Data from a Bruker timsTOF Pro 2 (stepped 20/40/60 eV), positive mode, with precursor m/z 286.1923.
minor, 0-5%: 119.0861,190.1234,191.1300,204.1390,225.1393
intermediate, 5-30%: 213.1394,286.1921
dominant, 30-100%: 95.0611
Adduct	[M+H]+
Formula	C17H23N3O
Smiles	CCc1ccc(C2CN(Cc3ccnn3C)CCO2)cc1
